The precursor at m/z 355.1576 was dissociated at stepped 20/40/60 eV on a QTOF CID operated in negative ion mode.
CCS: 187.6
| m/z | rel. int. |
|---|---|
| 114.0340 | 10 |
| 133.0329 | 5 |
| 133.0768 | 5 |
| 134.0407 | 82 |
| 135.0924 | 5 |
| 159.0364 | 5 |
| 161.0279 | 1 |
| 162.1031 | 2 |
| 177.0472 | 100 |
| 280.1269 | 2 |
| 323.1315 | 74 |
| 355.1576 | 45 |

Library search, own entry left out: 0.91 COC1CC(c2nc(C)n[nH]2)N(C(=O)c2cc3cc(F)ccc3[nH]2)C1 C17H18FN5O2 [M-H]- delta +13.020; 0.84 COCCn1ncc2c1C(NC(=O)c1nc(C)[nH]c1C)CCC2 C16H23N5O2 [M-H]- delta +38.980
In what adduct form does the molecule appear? [M-H]-
Candidate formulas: C19H21FN4O2 (+0.1 ppm), C15H26F2O7 (+0.6 ppm), C14H22ClFN8 (+2.5 ppm), C14H24F4N4S (-2.5 ppm), C12H26FN4O5P (+6.7 ppm); 58 CHNOPSFCl formulas within 10 ppm
Formula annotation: C19H21FN4O2
Identify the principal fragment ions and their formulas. 323.1315 C18H16FN4O-, 177.0472 C9H6FN2O-, 159.0364 C9H4FN2-, 135.0924 C8H11N2-, 134.0407 C8H5FN-, 133.0768 C8H9N2-, 133.0329 C8H4FN-, 114.0340 C8H4N-
Unsaturation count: 11
Key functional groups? amide, methoxy, benzene ring, indole, pyrrolidine, imidazole, aryl fluoride
Name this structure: 2-[(2S,4R)-2-(4,5-dimethyl-1H-imidazol-2-yl)-4-methoxypyrrolidine-1-carbonyl]-4-fluoro-1H-indole
Putative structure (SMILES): COC1CC(c2nc(C)c(C)[nH]2)N(C(=O)c2cc3c(F)cccc3[nH]2)C1
